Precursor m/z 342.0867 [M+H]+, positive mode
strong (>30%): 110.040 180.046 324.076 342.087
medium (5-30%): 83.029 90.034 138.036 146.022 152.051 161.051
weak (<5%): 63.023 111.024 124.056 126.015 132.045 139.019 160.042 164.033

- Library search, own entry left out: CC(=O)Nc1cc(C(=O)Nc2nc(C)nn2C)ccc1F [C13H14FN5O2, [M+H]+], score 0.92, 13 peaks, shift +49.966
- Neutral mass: 341.0787
- Formulas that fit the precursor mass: C15H11F4N3O2 (+2.0 ppm), C9H13F6N3O4 (-4.7 ppm), C10H18ClFN5O3P (-7.5 ppm), C15H17ClFN3OS (+8.6 ppm); 93 CHNOPSFCl formulas within 10 ppm
- What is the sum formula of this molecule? C15H11F4N3O2
- MS2 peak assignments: 324.076 C15H10F4N3O+; 180.046 C9H7FNO2+; 126.015 C6H2F2N+; 124.056 C7H7FN+; 110.040 C6H5FN+; 90.034 C6H4N+
- Proposed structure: CC(=O)Nc1cc(C(=O)Nc2cccc(C(F)(F)F)n2)ccc1F
- Instrument: Bruker timsTOF Pro 2
- CE: stepped 20/40/60 eV
- CCS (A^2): 172.3
